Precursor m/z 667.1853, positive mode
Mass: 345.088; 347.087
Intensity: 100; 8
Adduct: [2M+Na]+
Formula: C15H18N2O4S
Instrument: Bruker timsTOF Pro 2
Collision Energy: 20/40/60 eV combined
Ccs: 235.8
